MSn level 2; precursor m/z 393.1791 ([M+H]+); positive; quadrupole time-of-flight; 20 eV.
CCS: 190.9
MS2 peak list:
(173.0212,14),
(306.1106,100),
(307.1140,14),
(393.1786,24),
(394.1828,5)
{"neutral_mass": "392.1712", "formula": "C21H23F3N2O2", "neutral_losses": "C4H9NO (morpholine) to 306.1106", "groups": "amide; tertiary amine; benzene ring; morpholine; trifluoromethyl", "smiles": "CC(NC(=O)c1cccc(C(F)(F)F)c1)C(c1ccccc1)N1CCOCC1"}
